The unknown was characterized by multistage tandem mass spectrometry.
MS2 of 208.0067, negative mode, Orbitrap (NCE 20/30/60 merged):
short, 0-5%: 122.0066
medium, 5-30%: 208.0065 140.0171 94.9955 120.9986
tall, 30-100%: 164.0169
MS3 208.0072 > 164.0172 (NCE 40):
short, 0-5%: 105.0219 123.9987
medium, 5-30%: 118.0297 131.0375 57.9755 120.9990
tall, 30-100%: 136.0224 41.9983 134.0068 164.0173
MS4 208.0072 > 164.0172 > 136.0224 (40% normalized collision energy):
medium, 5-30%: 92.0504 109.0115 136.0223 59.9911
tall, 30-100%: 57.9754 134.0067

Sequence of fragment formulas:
C9H6NO3S- -(CO2)-> C8H6NOS- -(CO)-> C7H6NS-
What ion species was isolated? [M-H]-. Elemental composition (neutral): C9H7NO3S. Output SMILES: O=C1CSc2ccc(C(=O)O)cc2N1.
